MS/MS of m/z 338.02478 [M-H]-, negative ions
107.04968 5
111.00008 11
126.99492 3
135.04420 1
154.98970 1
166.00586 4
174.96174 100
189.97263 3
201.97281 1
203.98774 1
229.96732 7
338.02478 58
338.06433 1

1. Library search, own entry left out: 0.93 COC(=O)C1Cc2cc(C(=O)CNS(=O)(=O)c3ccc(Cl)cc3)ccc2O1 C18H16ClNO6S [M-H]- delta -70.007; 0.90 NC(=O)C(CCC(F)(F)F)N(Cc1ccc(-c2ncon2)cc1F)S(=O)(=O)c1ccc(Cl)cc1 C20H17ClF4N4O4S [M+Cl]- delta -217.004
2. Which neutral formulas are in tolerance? C16H9N3O4S (+2.0 ppm), C7H13Cl2F2N5O4 (+2.3 ppm), C15H14ClNO4S (-3.4 ppm); 51 CHNOPSFCl formulas within 5 ppm
3. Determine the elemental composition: C15H14ClNO4S
4. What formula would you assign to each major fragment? 229.96732 C8H5ClNO3S-; 189.97263 C6H5ClNO2S-; 174.96174 C6H4ClO2S-; 111.00008 C6H4Cl-; 107.04968 C7H7O-
5. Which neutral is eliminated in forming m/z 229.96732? C7H8O
6. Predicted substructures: ester, sulfonamide, benzene ring, aryl chloride
7. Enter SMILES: c1cc(Cl)ccc1S(=O)(=O)NCC(=O)OCc1ccccc1
8. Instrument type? Orbitrap ID-X
9. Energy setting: NCE 20/30/60 merged
